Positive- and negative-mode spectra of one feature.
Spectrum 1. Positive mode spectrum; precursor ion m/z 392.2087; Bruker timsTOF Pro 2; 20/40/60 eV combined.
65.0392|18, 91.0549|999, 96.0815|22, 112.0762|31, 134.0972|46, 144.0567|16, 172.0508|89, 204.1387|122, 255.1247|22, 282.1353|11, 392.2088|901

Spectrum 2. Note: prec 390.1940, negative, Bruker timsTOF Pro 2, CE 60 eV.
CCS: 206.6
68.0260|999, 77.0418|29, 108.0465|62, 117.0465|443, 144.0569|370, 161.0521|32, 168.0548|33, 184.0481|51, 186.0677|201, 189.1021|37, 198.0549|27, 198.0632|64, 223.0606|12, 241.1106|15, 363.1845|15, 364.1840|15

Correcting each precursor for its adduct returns 391.2014 from 392.2087 as [M+H]+; 391.2013 from 390.1940 as [M-H]-.
Formula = C22H25N5O2
Fragments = from the [M-H]- precursor, 186.0677 C10H8N3O-, 144.0569 C8H6N3-, 117.0465 C7H5N2-, 108.0465 C6H6NO-, 68.0260 C2H2N3-
Smiles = O=C(NC1CCN(Cc2ccccc2)CC1CO)c1cccc(-n2cncn2)c1
Name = N-[1-benzyl-3-(hydroxymethyl)piperidin-4-yl]-3-(1H-1,2,4-triazol-1-yl)benzamide
